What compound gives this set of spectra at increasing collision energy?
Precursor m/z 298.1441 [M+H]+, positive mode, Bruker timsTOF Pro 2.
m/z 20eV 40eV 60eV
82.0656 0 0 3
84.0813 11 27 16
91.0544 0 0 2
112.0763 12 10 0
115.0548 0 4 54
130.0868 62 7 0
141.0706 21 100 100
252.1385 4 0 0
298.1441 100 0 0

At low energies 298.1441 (C18H20NO3+) dominates the spectrum; 141.0706 (C11H9+) does so at high energies.
{"fragments": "141.0706 C11H9+, 130.0868 C6H12NO2+, 112.0763 C6H10NO+, 84.0813 C5H10N+", "formula": "C18H19NO3", "smiles": "CC1(C(=O)O)CCN(C(=O)Cc2cccc3ccccc23)C1"}
